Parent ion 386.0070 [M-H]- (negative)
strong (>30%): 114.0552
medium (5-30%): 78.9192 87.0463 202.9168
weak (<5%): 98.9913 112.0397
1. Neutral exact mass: 387.0140
2. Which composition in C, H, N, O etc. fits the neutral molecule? C15H18BrNO4S
3. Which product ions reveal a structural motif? 78.9192 = bromide
4. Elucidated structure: O=C(O)C1CCCN1C(=O)CCCS(=O)c1ccc(Br)cc1
5. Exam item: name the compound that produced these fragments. 1-[4-(4-bromobenzenesulfinyl)butanoyl]pyrrolidine-2-carboxylic acid
6. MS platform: Bruker timsTOF Pro 2
7. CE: 40 eV
8. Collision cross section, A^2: 177.2
